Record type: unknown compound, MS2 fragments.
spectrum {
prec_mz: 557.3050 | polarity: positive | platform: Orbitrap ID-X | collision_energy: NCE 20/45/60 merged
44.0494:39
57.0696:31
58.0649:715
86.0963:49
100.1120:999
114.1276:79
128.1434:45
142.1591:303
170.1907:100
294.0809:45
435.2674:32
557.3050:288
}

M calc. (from [M+H]+): 557.3050 - 1.0073 = 556.2977 Da
Formula: C31H44N2O5S, +1.1 ppm, RDBE 11 (one of 138 candidates at 5 ppm).
Interpretation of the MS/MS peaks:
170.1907 C11H24N+, loss of C20H21NO5S
142.1591 C9H20N+, loss of C22H25NO5S
114.1276 C7H16N+, loss of C24H29NO5S
100.1120 C6H14N+, loss of C25H31NO5S
86.0963 C5H12N+, loss of C26H33NO5S
Candidate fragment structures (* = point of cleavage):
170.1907 *CCCN(CCCC)CCCC
142.1591 *CN(CCCC)CCCC
Name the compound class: Carbonyl compounds
So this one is Dronedarone, C31H44N2O5S, with SMILES CCCCc1oc2ccc(NS(C)(=O)=O)cc2c1C(=O)c1ccc(OCCCN(CCCC)CCCC)cc1.
